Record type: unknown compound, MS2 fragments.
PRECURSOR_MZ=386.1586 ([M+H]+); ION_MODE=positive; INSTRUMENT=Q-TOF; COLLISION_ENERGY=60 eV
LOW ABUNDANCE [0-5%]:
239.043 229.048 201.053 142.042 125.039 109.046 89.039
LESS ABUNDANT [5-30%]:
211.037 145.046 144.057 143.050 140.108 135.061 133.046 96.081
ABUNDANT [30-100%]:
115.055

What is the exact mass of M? 385.1501. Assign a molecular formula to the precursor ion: C19H23F3NO4+. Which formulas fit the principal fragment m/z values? 211.037 C11H6F3O+, 201.053 C10H8F3O+, 145.046 C7H7F2O+, 144.057 C10H8O+, 142.042 C10H6O+, 140.108 C8H14NO+, 125.039 C10H5+, 96.081 C6H10N+. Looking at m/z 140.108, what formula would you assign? C8H14NO+. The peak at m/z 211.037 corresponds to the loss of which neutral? C8H17NO3. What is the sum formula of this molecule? C19H22F3NO4. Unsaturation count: 8. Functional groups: carboxylic acid; amide; benzene ring; piperidine; trifluoromethyl. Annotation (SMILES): O(c1ccccc1C1CC1C(=O)N1CCCC(CCC(=O)O)C1)C(F)(F)F. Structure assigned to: 3-(1-{2-[2-(trifluoromethoxy)phenyl]cyclopropanecarbonyl}piperidin-3-yl)propanoic acid.
